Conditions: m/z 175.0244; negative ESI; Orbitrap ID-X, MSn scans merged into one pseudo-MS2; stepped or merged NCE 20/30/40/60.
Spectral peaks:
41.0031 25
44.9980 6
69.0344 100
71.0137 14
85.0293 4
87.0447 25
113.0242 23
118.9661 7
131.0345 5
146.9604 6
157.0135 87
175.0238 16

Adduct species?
[M-H]-
Neutral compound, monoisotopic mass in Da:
176.0321
Best-fit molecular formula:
C6H8O6
Give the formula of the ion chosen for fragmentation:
C6H7O6-
Predicted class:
Organic acids and derivatives > Carboxylic acids and derivatives
Substructures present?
carboxylic acid
Which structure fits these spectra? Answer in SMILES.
O=C(O)CC(CC(=O)O)C(=O)O
What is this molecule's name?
Tricarballylic acid
